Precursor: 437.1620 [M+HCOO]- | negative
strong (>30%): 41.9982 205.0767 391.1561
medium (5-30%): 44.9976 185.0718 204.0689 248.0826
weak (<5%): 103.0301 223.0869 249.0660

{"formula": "C25H20N4O", "precursor_ion": "C26H21N4O3-", "neutral_losses": "CH2O2 (formic acid from the adduct) to 391.1561", "class": "Quinolines and derivatives / Quinoline carboxamides", "smiles": "O=C(NCCc1c[nH]c2ccccc12)c1cc(-c2cccnc2)nc2ccccc12", "instrument": "Orbitrap ID-X, MSn scans merged into one pseudo-MS2", "collision_energy": "merged NCE 15/20/40/60"}
